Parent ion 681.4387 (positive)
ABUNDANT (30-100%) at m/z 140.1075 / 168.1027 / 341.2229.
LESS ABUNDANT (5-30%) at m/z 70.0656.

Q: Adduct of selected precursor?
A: [2M+H]+
Q: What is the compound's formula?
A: C21H28N2O2
Q: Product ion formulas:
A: 341.2229 C21H29N2O2+, 168.1027 C9H14NO2+, 140.1075 C8H14NO+
Q: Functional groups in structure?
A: amide, benzene ring, pyrrolidine
Q: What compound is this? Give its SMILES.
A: N1(C(=O)CCC)CCCC1C(=O)N1CC2(CCCC2)c2ccccc21
Q: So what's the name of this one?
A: 1-[2-({1',2'-dihydrospiro[cyclopentane-1,3'-indol]-1'-yl}carbonyl)pyrrolidin-1-yl]butan-1-one
Q: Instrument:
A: Bruker timsTOF Pro 2
Q: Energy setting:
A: 20/40/60 eV combined
Q: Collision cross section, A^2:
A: 263.0
